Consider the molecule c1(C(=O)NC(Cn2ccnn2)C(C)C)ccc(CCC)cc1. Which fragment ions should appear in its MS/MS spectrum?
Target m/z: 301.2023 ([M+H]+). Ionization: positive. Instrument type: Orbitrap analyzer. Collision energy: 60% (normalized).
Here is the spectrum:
> 30 % at m/z 147.0801.
5–30 % at m/z 232.1698 91.0538.
≤ 5 % at m/z 146.0961 137.0957 117.0695 79.0538 69.0695.
